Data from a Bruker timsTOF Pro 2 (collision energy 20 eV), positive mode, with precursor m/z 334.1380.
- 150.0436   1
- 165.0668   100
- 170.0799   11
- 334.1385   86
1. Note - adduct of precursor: [M+H]+
2. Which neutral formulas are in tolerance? C14H18F3N3O3 (+2.1 ppm), C11H23Cl2F2N5 (+2.6 ppm), C16H19N3O5 (-5.2 ppm), C15H25FNO2PS (-6.1 ppm); 52 CHNOPSFCl formulas within 10 ppm
3. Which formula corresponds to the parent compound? C14H18F3N3O3
4. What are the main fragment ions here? 170.0799 C6H11F3NO+
5. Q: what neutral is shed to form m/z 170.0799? C8H8N2O2
6. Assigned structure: COc1ncc(C)cc1NC(=O)N1CCC(O)(C(F)(F)F)CC1
